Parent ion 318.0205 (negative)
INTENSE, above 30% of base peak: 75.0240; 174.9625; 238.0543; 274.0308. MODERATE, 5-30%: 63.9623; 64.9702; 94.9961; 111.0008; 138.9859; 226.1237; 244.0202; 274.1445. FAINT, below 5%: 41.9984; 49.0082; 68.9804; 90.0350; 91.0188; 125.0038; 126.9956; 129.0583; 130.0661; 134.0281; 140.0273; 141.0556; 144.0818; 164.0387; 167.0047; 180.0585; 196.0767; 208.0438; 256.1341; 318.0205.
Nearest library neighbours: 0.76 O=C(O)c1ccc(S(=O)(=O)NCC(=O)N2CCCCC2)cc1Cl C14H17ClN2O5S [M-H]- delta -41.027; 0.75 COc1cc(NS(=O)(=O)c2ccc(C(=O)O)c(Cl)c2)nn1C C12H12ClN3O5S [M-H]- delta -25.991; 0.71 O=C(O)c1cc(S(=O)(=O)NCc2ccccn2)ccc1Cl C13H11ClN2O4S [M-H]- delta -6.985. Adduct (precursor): [M-H]-. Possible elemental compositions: C10H16ClF2NO2S2 (-0.4 ppm), C12H14ClNO5S (-1.1 ppm), C8H12F3N3O3S2 (+1.8 ppm), C13H9F4NO2S (-3.9 ppm), C11H3F6N5 (-4.7 ppm); 39 CHNOPSFCl formulas within 5 ppm. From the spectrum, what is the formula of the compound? C12H14ClNO5S. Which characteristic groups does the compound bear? carboxylic acid, sulfonamide, benzene ring, aryl chloride. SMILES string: c1(S(=O)(=O)NCC2(C)COC2)ccc(C(=O)O)c(Cl)c1. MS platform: Orbitrap ID-X, MSn scans merged into one pseudo-MS2. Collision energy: NCE 15/20/40/60 merged.
